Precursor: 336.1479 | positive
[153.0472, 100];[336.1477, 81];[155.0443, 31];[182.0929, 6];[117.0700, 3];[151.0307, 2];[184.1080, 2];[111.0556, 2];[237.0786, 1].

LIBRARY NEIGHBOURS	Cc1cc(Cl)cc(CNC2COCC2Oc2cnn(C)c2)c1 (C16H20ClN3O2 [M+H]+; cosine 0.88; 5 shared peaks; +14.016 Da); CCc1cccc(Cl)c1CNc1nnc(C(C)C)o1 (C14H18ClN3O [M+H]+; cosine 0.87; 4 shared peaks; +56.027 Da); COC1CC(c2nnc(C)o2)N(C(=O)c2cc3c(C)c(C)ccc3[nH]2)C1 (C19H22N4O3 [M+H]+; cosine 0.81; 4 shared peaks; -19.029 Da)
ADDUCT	[M+H]+
NEUTRAL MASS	335.1401
CANDIDATE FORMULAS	C17H22ClN3O2 (+1.7 ppm), C13H20F3N5S (+4.4 ppm), C15H26FNO2S2 (+5.1 ppm), C9H23F2N5O4S (-9.7 ppm); 49 CHNOPSFCl formulas within 10 ppm
FORMULA	C17H22ClN3O2
FRAGMENTS	182.0929 C8H12N3O2+; 153.0472 C9H10Cl+
SMILES	CCc1cccc(Cl)c1CN1CC(C)OC(c2nnc(C)o2)C1
INSTRUMENT	Bruker timsTOF Pro 2
COLLISION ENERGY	20 eV
CCS	181.2
